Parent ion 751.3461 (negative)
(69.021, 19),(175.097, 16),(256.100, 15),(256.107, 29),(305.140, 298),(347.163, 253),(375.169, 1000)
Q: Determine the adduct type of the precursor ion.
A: [2M-H]-
Q: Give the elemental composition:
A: C19H20N8O
Q: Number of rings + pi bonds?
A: 14
Q: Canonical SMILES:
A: CC(C)n1ncc2cc(NC(=O)C(Cc3ccccc3)n3cnnn3)cnc21
Q: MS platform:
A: Bruker timsTOF Pro 2
Q: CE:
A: 40 eV
Q: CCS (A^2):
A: 277.7
